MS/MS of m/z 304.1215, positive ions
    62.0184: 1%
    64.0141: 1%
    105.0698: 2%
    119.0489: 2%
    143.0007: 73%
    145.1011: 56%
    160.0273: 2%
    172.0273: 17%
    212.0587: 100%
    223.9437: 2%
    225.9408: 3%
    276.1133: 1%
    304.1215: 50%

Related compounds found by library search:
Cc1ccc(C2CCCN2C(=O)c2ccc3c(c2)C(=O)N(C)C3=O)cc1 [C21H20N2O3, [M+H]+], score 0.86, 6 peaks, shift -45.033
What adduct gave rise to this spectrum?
[M+H]+
Neutral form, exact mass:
303.1138
Give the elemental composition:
C16H18ClN3O
Elemental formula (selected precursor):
C16H19ClN3O+
Structure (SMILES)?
c1nn(C)c(C(=O)N2CCCC2c2ccccc2C)c1Cl
What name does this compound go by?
4-CHLORO-1-METHYL-5-[2-(2-METHYLPHENYL)PYRROLIDINE-1-CARBONYL]-1H-PYRAZOLE
MS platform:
Orbitrap ID-X
Energy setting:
NCE 20
